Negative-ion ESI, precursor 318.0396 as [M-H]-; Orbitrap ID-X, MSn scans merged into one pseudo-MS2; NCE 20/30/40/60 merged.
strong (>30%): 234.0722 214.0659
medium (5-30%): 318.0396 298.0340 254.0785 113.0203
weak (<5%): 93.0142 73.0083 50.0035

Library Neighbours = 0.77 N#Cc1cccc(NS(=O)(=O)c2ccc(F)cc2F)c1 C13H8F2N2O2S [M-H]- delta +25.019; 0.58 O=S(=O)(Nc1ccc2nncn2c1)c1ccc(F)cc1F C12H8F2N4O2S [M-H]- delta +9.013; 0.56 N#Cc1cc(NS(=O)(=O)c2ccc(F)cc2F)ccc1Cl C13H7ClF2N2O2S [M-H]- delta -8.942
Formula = C16H11F2NO2S
Neutral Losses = FH (hydrogen fluoride) to 298.0340
Smiles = c1ccc2ccc(NS(=O)(=O)c3c(F)cccc3F)cc2c1
Name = 2,6-difluoro-N-(2-naphthyl)benzenesulfonamide
